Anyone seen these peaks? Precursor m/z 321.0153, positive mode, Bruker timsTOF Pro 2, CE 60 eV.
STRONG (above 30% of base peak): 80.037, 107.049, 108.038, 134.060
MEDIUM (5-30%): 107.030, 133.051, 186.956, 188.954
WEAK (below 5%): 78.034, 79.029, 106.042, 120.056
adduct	[M+H]+
formula	C13H10BrFN4
smiles	Fc1c(Br)cccc1CNc1cnc2[nH]ncc2c1
